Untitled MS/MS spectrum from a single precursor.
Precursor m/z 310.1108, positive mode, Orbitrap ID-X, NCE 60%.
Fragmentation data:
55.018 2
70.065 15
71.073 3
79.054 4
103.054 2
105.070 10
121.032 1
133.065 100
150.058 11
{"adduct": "[M+H]+", "formula": "C15H19NO4S", "smiles": "C1Cc2cc(CC(=O)N3CCC(S(C)(=O)=O)C3)ccc2O1"}
